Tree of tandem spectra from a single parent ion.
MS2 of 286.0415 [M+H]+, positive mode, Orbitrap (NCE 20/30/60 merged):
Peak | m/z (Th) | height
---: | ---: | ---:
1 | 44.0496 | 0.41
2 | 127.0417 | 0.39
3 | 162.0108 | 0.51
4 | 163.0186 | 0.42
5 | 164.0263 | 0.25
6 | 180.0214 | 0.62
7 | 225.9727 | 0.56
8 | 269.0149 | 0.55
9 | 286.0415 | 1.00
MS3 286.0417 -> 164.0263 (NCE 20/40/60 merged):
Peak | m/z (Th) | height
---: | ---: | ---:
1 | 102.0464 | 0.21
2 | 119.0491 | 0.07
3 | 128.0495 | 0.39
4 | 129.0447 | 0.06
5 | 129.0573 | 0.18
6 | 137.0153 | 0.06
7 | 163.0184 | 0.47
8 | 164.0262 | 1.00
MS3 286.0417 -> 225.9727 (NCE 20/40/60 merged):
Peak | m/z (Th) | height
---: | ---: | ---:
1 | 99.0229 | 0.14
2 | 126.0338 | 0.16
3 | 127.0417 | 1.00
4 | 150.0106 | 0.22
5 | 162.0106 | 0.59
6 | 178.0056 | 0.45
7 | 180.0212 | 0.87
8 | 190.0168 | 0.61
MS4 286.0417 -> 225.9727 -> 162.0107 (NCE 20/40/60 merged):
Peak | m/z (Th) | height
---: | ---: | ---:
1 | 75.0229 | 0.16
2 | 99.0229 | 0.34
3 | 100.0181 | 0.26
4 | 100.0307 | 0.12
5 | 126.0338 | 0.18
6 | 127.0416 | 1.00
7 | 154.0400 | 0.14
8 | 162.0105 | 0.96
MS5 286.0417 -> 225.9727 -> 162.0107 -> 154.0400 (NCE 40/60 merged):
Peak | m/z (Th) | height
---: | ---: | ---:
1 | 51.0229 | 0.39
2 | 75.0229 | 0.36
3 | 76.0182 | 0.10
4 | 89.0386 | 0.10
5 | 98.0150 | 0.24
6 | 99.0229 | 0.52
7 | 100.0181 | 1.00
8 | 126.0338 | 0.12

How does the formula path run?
C11H13ClN3O2S+ -(C2H6N2O2S)-> C9H7ClN+
C11H13ClN3O2S+ -(C2H8N2)-> C9H5ClNO2S+ -(O2S)-> C9H5ClN+
formula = C11H12ClN3O2S
class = Organoheterocyclic compounds / Isoquinolines and derivatives
smiles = NCCNS(=O)(=O)c1ccc(Cl)c2ccncc12
